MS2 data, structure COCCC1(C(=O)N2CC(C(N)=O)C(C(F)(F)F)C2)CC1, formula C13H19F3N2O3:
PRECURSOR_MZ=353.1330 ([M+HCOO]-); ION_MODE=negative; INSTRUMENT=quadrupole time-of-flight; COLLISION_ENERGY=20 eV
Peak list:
92.0162 6
247.1086 83 C13H15N2O3-
267.1153 37 C13H16FN2O3-
287.1203 100 C13H17F2N2O3-
